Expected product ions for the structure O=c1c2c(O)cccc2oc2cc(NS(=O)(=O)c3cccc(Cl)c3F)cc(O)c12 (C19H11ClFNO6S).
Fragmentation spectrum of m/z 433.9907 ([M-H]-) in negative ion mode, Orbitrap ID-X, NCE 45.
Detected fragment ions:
#peak_mz,RelativeIntensity,annotation
214.0268,14.7,
241.0374,61.5,C13H7NO4-
242.0452,32.1,
350.0209,54.3,
370.0273,80.9,
378.0065,24.6,C19H8NO6S-
413.9829,32.0,C19H9ClNO6S-
433.9892,100.0,C19H10ClFNO6S-
